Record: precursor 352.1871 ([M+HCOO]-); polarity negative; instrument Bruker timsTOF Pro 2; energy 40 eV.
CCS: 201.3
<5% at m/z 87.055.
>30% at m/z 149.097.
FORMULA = C16H25N3O3
PRECURSOR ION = C17H26N3O5-
FRAGMENTS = 149.097 C10H13O-
SMILES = CN(CC(N)=O)C(=O)NCCOc1ccccc1C(C)(C)C
